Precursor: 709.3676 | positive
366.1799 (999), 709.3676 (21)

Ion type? [2M+Na]+
Monoisotopic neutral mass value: 343.1896
Molecular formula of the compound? C19H25N3O3
Fragment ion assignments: 366.1799 C19H25N3NaO3+
In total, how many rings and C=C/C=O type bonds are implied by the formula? 9
MS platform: Bruker timsTOF Pro 2
Which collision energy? 20 eV
Collision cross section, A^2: 266.2
